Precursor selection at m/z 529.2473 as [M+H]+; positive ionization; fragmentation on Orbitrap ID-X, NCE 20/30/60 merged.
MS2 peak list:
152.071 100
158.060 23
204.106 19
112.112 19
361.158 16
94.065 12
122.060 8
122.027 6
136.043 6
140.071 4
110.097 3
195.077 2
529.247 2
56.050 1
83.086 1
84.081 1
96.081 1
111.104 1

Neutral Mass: 528.2406
Formula: C27H36N4O5S
Fragments: 204.106 C9H18NO2S+, 158.060 C10H8NO+, 152.071 C8H10NO2+
Rdbe: 12
Groups: amide; methoxy; sulfonamide; benzene ring; pyridine; indole; piperidine
Smiles: CCS(=O)(=O)N1CCC(C(C)n2c(C)c(C(=O)NCc3c(OC)cc(C)[nH]c3=O)c3ccccc32)CC1
